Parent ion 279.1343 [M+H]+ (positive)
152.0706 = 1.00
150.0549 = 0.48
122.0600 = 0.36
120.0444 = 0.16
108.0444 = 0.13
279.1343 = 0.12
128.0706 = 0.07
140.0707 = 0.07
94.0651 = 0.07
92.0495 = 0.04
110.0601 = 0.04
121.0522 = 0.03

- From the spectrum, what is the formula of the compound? C14H18N2O4
- Determine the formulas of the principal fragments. 152.0706 C8H10NO2+; 150.0549 C8H8NO2+; 122.0600 C7H8NO+; 120.0444 C7H6NO+; 108.0444 C6H6NO+
- What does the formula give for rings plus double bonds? 7
- What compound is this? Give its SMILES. c1(C(=O)N2CCCC(C(=O)O)C2)cncc(COC)c1
- MS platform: Orbitrap ID-X
- Collision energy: 45% (normalized)
